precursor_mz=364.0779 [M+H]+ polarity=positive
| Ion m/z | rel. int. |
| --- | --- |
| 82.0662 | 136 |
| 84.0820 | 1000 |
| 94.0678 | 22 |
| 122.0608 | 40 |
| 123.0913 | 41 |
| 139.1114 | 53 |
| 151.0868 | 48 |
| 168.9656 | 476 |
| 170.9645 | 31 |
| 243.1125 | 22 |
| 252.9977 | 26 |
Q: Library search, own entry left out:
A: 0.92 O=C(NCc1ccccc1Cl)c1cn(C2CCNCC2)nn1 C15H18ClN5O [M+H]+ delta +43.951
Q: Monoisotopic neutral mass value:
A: 363.0695
Q: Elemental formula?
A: C15H18BrN5O
Q: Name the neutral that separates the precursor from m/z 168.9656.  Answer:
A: C8H13N5O
Q: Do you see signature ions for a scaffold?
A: 84.0820 = tetrahydropyridinium (piperidine type)
Q: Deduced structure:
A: O=C(NCc1ccccc1Br)c1cn(C2CCNCC2)nn1
Q: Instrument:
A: Bruker timsTOF Pro 2
Q: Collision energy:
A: 40 eV
